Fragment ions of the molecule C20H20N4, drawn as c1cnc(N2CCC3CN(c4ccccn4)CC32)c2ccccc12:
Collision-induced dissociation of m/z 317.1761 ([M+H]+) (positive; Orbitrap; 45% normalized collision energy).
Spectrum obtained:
- tall (over 30%): 173.1073; 223.1229; 317.1758
- medium (5 to 30%): 79.0541; 95.0602; 107.0602; 145.0759; 157.0759; 169.0759; 181.0758; 211.1228
- short (up to 5%): 158.0837
